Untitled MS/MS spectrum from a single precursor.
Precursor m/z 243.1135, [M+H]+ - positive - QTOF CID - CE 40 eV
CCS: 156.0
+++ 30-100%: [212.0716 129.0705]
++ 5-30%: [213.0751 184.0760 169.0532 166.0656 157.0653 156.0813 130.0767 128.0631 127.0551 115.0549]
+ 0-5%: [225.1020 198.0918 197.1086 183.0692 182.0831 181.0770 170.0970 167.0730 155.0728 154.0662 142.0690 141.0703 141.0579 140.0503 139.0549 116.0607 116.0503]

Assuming [M+H]+, subtracting the adduct gives 243.1135 - 1.0073 = 242.1062 Da for the neutral.
Candidates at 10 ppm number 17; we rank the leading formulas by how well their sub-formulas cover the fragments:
C14H14N2O2 +2.9 ppm, 92%
C7H11FN8O +9.2 ppm, 74%
C9H14F4N2O +8.3 ppm, 66%
m/z 197.1086 fits C14H14N2O2 (as C13H13N2+) and rules out C7H11FN8O.
The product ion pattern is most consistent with C14H14N2O2 (mass error +2.9 ppm, RDBE 9).
The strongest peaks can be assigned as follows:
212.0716 C13H10NO2+, loss of methylamine (CH5N)
184.0760 C12H10NO+, loss of C2H5NO
169.0532 C11H7NO+, loss of C3H8NO
167.0730 C12H9N+, loss of C2H6NO2
166.0656 C12H8N+, loss of C2H7NO2
156.0813 C11H10N+, loss of C3H5NO2
On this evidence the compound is N,6-dimethyl-2-oxo-5-phenyl-1,2-dihydropyridine-3-carboxamide (C14H14N2O2), SMILES c1ccc(-c2cc(C(=O)NC)c(=O)[nH]c2C)cc1.
